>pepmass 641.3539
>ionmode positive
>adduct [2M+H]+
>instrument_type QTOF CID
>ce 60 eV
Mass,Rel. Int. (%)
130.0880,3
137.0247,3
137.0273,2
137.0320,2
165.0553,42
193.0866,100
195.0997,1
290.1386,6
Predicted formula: C17H24N2O4
Detected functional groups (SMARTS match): amide; lactam; benzene ring
Output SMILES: CCOc1ccc(C(=O)NC2CCC(=O)N(C)C2)cc1OCC
